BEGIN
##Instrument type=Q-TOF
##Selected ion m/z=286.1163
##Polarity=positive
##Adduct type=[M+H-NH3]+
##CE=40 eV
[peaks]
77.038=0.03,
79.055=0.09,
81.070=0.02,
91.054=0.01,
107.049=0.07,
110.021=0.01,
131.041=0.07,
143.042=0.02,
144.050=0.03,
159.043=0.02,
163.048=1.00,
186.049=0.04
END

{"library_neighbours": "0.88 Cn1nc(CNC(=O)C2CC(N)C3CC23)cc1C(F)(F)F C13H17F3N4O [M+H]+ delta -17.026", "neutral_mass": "302.1354", "formula": "C13H17F3N4O", "rdbe": "6", "smiles": "O=C(NCc1cc(C(F)(F)F)nn1C)C1CC(N)C2CC12"}
